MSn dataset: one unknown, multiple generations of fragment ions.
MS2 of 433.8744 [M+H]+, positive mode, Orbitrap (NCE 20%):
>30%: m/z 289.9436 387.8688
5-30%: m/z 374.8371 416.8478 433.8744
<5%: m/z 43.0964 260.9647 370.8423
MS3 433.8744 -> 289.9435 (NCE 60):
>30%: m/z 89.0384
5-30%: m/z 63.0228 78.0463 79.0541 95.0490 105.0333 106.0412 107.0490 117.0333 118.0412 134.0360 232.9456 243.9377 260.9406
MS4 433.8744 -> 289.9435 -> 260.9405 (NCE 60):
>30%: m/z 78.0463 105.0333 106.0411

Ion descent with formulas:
C9H10I2NO3+ -(H3IN)-> C9H7IO3+ -(CHO)-> C8H6IO2+
Candidate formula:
C9H9I2NO3
Which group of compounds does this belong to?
Carboxylic acids and derivatives
Biosynthetic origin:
Amino acids and Peptides / Small peptides / Aminoacids
Best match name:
3,5-Diiodo-L-tyrosine
Elucidated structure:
Oc1c(I)cc(CC(N)C(=O)O)cc1I
